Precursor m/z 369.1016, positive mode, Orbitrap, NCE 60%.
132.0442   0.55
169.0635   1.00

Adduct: [M+H]+
Exact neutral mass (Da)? 368.0943
Candidate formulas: C18H16N4O3S (0.0 ppm), C16H10F2N8O (-0.7 ppm), C16H18FN2O5P (+1.6 ppm), C9H16F4N4O7 (-3.2 ppm); 68 CHNOPSFCl formulas within 5 ppm
Give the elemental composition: C18H16N4O3S
Any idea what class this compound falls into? Benzenoids > Benzene and substituted derivatives > Anilides
Structure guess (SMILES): CS(=O)(=O)c1ccc(-c2cnc(N)c(C(=O)Nc3ccccc3)n2)cc1
